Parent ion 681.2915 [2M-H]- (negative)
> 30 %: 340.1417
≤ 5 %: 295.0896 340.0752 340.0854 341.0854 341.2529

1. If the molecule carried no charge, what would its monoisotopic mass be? 341.1488
2. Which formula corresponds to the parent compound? C17H19N5O3
3. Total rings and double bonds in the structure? 11
4. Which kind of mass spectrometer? Bruker timsTOF Pro 2
5. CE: 20 eV
6. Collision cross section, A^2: 249.0
